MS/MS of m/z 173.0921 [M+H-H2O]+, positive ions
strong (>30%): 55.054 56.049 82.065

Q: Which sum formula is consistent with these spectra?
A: C7H14N2O4
Q: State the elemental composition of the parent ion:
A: C7H13N2O3+
Q: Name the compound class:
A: Organic acids and derivatives / Carboxylic acids and derivatives
Q: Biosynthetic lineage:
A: Amino acids and Peptides > Small peptides
Q: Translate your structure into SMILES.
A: O=C(O)C(N)CCCC(N)C(=O)O
Q: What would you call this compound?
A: 2,6-Diaminopimelic acid
Q: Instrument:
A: Orbitrap ID-X
Q: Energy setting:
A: NCE 60
